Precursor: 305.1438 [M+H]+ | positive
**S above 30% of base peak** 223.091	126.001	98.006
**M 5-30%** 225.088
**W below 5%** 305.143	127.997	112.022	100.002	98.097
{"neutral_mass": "304.1358", "formula": "C15H20N4OS", "smiles": "Cc1cnn(CC2CCCCN2C(=O)c2cnc(C)s2)c1", "instrument": "Bruker timsTOF Pro 2", "collision_energy": "stepped 20/40/60 eV", "ccs": "171.7"}
